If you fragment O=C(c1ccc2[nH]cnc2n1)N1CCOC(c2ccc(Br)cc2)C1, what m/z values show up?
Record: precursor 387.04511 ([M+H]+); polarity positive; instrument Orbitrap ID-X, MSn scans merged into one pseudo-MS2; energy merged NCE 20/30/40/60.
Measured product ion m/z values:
136.05048; 1000
189.07720; 762
164.04551; 565
145.05081; 303
224.00715; 215
118.03991; 204
64.01811; 147
145.08856; 116
